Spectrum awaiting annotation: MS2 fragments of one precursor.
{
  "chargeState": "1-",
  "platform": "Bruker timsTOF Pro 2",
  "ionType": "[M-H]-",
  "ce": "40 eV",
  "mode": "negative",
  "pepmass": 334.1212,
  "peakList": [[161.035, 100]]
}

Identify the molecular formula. C16H18FN3O4
Annotation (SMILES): O=C(CCn1c(=O)[nH]c(=O)c2ccccc21)N1CC(F)CC1CO
